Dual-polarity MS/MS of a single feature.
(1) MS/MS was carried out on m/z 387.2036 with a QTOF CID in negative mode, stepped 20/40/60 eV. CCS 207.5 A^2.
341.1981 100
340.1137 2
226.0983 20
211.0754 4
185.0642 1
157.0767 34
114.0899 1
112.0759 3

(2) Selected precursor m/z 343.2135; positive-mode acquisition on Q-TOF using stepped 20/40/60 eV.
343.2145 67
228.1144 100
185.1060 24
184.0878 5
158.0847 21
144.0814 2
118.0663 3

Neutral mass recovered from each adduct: 342.2054 from 387.2036 as [M+HCOO]-; 342.2062 from 343.2135 as [M+H]+.
1. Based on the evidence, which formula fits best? C19H26N4O2
2. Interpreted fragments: from the [M+HCOO]- precursor, 341.1981 C19H25N4O2-, 226.0983 C13H12N3O-, 157.0767 C10H9N2-, 112.0759 C6H10NO-
3. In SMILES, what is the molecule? Cc1nccn1-c1ccc(C(C)NC(=O)N2CCC(CO)CC2)cc1
